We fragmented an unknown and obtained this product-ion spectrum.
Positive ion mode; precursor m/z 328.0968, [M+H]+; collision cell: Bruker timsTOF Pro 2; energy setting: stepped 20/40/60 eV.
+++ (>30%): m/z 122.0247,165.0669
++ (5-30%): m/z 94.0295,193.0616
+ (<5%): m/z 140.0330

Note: [M+H]+ assumed; M = 328.0968 - 1.0073 = 327.0895 Da.
Taking C13H17N3O5S from the 68 candidates at 10 ppm (+1.9 ppm error, RDBE 7).
Reading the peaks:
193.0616 C9H9N2O3+, loss of C4H9NO2S
165.0669 C8H9N2O2+, loss of C5H9NO3S
122.0247 C6H4NO2+, loss of C7H14N2O3S
94.0295 C5H4NO+, loss of C8H14N2O4S
Substructures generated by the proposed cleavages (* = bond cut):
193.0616 *C(=O)C(C)NC(=O)c1cccnc1O
165.0669 *C(C)NC(=O)c1cccnc1O
122.0247 *C(=O)c1cccnc1O
94.0295 *c1cccnc1O
The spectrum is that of N-[1-(1,1-dioxo-1lambda6-thiomorpholin-4-yl)-1-oxopropan-2-yl]-2-hydroxypyridine-3-carboxamide, C13H17N3O5S, SMILES CC(NC(=O)c1cccnc1O)C(=O)N1CCS(=O)(=O)CC1.
